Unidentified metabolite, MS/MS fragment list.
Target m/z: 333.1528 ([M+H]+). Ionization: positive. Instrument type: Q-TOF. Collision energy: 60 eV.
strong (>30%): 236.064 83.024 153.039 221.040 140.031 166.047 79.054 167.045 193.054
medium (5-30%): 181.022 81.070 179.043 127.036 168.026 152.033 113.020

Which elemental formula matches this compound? C17H18F2N4O
SMILES: Cn1nc(-c2cc(F)cc(F)c2)cc1NC(=O)N1CCCC2CC21
